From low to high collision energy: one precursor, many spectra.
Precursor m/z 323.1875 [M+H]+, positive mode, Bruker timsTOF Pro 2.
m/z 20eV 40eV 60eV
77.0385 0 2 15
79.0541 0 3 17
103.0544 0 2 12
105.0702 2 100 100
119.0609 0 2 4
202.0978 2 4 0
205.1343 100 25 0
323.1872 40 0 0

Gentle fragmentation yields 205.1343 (C12H17N2O+) as the main ion, while stronger fragmentation makes 105.0702 (C8H9+) the main ion.
Formula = C19H22N4O
Smiles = N(Cc1cccc(C)c1)C(=O)NCCCn1cnc2ccccc21
